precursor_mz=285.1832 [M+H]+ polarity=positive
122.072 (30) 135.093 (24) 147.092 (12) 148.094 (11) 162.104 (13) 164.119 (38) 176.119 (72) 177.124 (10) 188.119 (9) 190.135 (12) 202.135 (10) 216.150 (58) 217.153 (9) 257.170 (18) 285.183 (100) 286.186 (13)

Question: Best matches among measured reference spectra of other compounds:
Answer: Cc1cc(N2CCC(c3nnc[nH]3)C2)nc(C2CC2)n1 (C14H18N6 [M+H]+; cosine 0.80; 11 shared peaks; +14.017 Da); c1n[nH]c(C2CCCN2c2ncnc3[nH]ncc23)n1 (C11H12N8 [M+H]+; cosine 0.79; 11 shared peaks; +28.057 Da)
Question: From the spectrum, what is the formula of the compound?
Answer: C15H20N6
Question: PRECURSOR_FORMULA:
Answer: C15H21N6+
Question: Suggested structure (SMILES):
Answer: Cc1nc2c(c(N3CCCC3c3ncn[nH]3)n1)CCCC2
Question: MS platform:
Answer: Bruker timsTOF Pro 2
Question: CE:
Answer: 40 eV
Question: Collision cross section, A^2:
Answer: 165.8
